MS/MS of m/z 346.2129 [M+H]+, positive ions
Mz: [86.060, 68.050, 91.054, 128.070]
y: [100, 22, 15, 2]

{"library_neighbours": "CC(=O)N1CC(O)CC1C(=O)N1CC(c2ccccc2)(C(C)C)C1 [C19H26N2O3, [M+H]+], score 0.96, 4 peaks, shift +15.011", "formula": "C19H27N3O3", "diagnostic_ions": "91.054 = benzyl/tropylium", "smiles": "CC(=O)N1CC(O)CC1C(=O)N1CCN(Cc2ccccc2)CC1C", "instrument": "Bruker timsTOF Pro 2", "collision_energy": "60 eV", "ccs": "181.8"}
